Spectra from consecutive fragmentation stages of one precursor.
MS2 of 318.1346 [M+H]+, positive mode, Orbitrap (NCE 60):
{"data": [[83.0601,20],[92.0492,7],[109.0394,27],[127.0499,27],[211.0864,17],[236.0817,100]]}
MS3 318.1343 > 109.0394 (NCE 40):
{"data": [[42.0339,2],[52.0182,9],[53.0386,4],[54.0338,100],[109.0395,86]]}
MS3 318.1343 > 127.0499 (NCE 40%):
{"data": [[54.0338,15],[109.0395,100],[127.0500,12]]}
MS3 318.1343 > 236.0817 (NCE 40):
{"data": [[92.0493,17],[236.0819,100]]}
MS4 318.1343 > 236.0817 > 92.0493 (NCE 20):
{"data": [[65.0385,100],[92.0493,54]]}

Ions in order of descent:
C18H16N5O+ -(C13H11N3)-> C5H5N2O+
C18H16N5O+ -(C4H6N2)-> C14H10N3O+ -(C8H4N2O)-> C6H6N+
{"formula": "C18H15N5O", "smiles": "c1cc(C(=O)Nc2ccc(-c3nc4ccccc4[nH]3)cc2)nn1C"}
